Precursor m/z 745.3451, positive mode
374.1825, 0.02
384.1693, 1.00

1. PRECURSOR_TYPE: [2M+Na]+
2. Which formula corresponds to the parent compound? C22H23N3O2
3. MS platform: Bruker timsTOF Pro 2
4. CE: 40 eV
5. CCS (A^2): 274.9
